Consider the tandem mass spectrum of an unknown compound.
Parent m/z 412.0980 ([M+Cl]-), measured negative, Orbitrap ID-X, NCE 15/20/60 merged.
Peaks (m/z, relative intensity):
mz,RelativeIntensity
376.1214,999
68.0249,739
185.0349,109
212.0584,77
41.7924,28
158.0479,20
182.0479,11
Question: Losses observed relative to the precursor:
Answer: ClH (hydrogen chloride) to 376.1214
Question: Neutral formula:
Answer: C20H16FN5O2
Question: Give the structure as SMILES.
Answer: O=C(CCn1ccnn1)Nc1ccc(Oc2ccc(F)cc2)c2ccncc12
